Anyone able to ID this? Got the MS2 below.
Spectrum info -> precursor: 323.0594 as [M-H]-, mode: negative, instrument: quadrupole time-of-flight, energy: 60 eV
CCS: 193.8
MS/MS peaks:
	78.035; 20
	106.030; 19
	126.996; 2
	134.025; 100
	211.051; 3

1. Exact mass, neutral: 324.0666
2. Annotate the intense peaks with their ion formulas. 134.025 C7H4NO2-; 106.030 C6H4NO-; 78.035 C5H4N-
3. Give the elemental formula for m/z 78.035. C5H4N-
4. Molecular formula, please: C18H13ClN2O2
5. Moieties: amide, benzene ring, pyridine, aryl chloride
6. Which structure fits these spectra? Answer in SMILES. O=C(Nc1ccc(Oc2ccccc2Cl)cc1)c1cccnc1
